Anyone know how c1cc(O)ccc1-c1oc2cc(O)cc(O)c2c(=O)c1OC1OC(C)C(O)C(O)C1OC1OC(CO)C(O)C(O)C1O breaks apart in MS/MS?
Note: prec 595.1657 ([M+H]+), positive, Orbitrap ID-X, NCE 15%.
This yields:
71.0486 4
85.0278 16
127.0384 2
129.0540 22
147.0646 16
287.0549 100
433.1132 3
